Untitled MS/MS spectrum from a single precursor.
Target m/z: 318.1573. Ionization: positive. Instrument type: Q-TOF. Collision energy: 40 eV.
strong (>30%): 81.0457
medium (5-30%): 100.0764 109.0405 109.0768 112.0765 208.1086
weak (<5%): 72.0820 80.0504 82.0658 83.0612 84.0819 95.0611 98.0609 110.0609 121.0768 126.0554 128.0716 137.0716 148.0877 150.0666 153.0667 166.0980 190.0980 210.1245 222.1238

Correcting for [M+H]+, the parent compound comes out at 318.1573 - 1.0073 = 317.1500 Da.
10 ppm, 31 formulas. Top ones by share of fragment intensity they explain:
C12H20FN5O4 +0.3 ppm, 99%
C15H19N5O3 +3.9 ppm, 100%
C9H20N9O2P +7.1 ppm, 100%
Tied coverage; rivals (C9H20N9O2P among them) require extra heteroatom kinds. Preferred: C15H19N5O3, +3.9 ppm, RDBE 9.
Observed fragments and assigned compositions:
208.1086 C10H14N3O2+, loss of C5H6N2O
166.0980 C8H12N3O+, loss of C7H8N2O2
148.0877 C8H10N3+, loss of C7H10N2O3
121.0768 C7H9N2+, loss of C8H11N3O3
112.0765 C6H10NO+, loss of C9H10N4O2
109.0768 C6H9N2+, loss of C9H11N3O3
109.0405 C5H5N2O+, loss of C10H15N3O2
100.0764 C5H10NO+, loss of C10H10N4O2; methylene-morpholinium
81.0457 C4H5N2+, loss of C11H15N3O3
Annotation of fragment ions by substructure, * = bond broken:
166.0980 *C(C)CN(*)C(=O)Cn1cccn1
100.0764 *C1CN(*)CC(C)O1
81.0457 *Cn1cccn1
Confirmed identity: 1-[(2R,6R)-2-(3-cyclopropyl-1,2,4-oxadiazol-5-yl)-6-methylmorpholin-4-yl]-2-(1H-pyrazol-1-yl)ethan-1-one, C15H19N5O3, c1(C2CC2)noc(C2CN(C(=O)Cn3cccn3)CC(C)O2)n1
